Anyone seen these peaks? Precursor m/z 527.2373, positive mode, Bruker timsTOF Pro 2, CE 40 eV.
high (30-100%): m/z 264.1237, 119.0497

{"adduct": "[2M+H]+", "formula": "C14H17NO4", "fragments": "264.1237 C14H18NO4+, 119.0497 C8H7O+", "smiles": "Cc1ccccc1C(=O)N1CCC(O)(C(=O)O)CC1"}
